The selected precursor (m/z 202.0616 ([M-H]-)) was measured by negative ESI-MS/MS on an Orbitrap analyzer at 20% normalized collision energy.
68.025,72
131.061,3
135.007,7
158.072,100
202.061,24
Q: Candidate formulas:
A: C7H13ClF3N (+0.1 ppm), C5H10ClN7 (+1.3 ppm), C10H9N3O2 (-3.0 ppm), C5H9F4N3O (+3.5 ppm)
Q: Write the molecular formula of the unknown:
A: C10H9N3O2
Q: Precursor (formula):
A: C10H8N3O2-
Q: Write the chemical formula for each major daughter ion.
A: 158.072 C9H8N3-; 68.025 C2H2N3-
Q: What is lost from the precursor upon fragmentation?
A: CO2 (carbon dioxide) to 158.072
Q: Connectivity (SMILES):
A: O=C(O)c1cccc(Cn2cncn2)c1
